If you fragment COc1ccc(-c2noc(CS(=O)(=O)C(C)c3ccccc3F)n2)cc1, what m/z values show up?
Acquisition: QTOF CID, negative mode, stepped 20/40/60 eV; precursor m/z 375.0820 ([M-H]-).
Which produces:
above 30% of base peak: 118.029 / 173.035 / 252.021 / 307.108 / 355.075 / 375.082
5-30%: 130.066 / 132.045 / 188.059
below 5%: 158.038 / 158.062
